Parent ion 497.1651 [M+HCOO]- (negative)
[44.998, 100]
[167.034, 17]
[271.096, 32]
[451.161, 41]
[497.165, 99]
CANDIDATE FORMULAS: C19H20N10O4 (0.0 ppm), C21H31F3O3S2 (+0.5 ppm), C22H28O10 (-3.0 ppm), C16H27ClF2N8OS (-3.6 ppm), C13H25ClN10O6 (+4.8 ppm); 131 CHNOPSFCl formulas within 5 ppm
FORMULA: C22H28O10
CLASS: Organoheterocyclic compounds > Benzopyrans > 1-benzopyrans
SMILES: CC(C)(OC1OC(CO)C(O)C(O)C1O)C1Cc2c(cc3oc(C)cc(=O)c3c2OC)O1
NAME: 5-O-Methylvisammioside
REPORTED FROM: Saposhnikovia divaricata
INSTRUMENT: Orbitrap ID-X
COLLISION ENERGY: stepped or merged NCE 15/20/60
